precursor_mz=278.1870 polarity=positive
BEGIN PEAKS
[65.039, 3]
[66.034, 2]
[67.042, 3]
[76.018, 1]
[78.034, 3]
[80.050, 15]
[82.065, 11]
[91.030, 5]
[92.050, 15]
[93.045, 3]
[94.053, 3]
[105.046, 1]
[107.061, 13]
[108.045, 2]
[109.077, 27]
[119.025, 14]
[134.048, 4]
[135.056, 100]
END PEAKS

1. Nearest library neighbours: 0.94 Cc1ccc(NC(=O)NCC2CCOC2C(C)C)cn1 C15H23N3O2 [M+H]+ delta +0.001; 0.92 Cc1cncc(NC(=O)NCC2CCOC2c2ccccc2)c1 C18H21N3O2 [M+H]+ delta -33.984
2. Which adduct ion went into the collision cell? [M+H]+
3. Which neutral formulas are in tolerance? C12H24FN3O3 (-1.6 ppm), C15H23N3O2 (+2.5 ppm), C14H28ClNO2 (-4.1 ppm); 8 CHNOPSFCl formulas within 10 ppm
4. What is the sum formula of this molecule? C15H23N3O2
5. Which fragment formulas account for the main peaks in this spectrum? 135.056 C7H7N2O+; 119.025 C6H3N2O+; 109.077 C6H9N2+; 92.050 C6H6N+; 80.050 C5H6N+
6. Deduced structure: C(=O)(NCC1CCOC1C(C)C)Nc1cncc(C)c1
7. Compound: 1-(5-methylpyridin-3-yl)-3-{[2-(propan-2-yl)oxolan-3-yl]methyl}urea
8. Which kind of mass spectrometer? Bruker timsTOF Pro 2
9. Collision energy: 60 eV
10. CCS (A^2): 175.5
